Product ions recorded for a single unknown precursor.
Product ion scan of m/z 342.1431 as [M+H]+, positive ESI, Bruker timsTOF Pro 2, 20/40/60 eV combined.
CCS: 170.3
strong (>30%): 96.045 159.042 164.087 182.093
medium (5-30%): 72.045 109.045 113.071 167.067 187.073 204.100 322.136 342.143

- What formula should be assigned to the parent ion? C16H19F3N3O2+
- Fragment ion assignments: 182.093 C8H12N3O2+; 167.067 C10H9F2+; 164.087 C10H11FN+; 159.042 C8H6F3+; 96.045 C5H6NO+
- What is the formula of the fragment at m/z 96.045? C5H6NO+
- Write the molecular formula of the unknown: C16H18F3N3O2
- Identify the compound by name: 3-[(3-methyl-1,2-oxazol-5-yl)methyl]-1-{1-[4-(trifluoromethyl)phenyl]propan-2-yl}urea
- Structure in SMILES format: C(c1ccc(C(F)(F)F)cc1)C(C)NC(=O)NCc1cc(C)no1
